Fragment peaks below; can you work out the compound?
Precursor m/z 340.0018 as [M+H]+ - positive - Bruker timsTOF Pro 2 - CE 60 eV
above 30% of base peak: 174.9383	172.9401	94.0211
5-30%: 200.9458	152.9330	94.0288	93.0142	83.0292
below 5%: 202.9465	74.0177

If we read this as [M+H]+, the neutral should be 340.0018 - 1.0073 = 338.9945 Da.
Allowing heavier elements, C11H15BrFNO3S fits at +1.5 ppm (RDBE 4).
What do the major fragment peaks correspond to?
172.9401 C6H3BrF+, loss of C5H13NO3S
152.9330 C6H2Br+, loss of C5H14FNO3S
94.0211 C6H3F+, loss of C5H13BrNO3S
93.0142 C6H2F+, loss of C5H14BrNO3S
Pieces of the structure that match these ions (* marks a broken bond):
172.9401 *c1cc(Br)ccc1F
152.9330 *c1ccc(Br)cc1*
94.0211 *c1ccc(F)c(*)c1
93.0142 *c1ccc(F)c(*)c1
Best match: 5-bromo-2-fluoro-N-[(2S)-1-hydroxy-3-methylbutan-2-yl]benzene-1-sulfonamide (C11H15BrFNO3S), SMILES CC(C)C(CO)NS(=O)(=O)c1cc(Br)ccc1F
